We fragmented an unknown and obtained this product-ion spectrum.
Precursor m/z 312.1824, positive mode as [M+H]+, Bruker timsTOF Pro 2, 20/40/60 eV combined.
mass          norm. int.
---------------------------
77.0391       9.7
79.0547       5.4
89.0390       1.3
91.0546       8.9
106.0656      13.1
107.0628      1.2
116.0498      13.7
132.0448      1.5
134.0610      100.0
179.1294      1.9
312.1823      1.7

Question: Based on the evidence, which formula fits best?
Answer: C17H21N5O
Question: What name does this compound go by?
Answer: N-methyl-2-[4-(3-methylpyrazin-2-yl)piperazine-1-carbonyl]aniline
Question: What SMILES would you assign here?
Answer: Cc1nccnc1N1CCN(C(=O)c2ccccc2NC)CC1
